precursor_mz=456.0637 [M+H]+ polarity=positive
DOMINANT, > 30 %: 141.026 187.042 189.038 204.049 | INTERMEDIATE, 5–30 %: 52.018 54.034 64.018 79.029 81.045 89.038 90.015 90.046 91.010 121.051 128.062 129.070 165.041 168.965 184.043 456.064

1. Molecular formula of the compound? C18H17BrF3N5O
2. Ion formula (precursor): C18H18BrF3N5O+
3. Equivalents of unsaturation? 11
4. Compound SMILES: FC(F)(F)c1nnc2ccc(NCC3(c4cccc(Br)c4)CCOCC3)nn12
5. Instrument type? Orbitrap ID-X, MSn scans merged into one pseudo-MS2
6. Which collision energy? NCE 20/40/60 merged
